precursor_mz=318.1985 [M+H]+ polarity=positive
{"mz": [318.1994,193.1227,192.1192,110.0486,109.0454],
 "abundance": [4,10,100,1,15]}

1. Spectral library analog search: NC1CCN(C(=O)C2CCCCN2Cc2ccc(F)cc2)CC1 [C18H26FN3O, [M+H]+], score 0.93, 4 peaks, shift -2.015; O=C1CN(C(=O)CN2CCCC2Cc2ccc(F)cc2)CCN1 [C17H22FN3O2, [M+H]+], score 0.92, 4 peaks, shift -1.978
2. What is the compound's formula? C18H24FN3O
3. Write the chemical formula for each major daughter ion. 192.1192 C12H15FN+, 109.0454 C7H6F+
4. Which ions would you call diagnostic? 109.0454 = fluorobenzyl
5. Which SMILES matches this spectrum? CC(C)(C)c1nnc(CN2CCCC2Cc2ccc(F)cc2)o1
6. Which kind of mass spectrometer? Bruker timsTOF Pro 2
7. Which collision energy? stepped 20/40/60 eV
8. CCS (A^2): 176.2
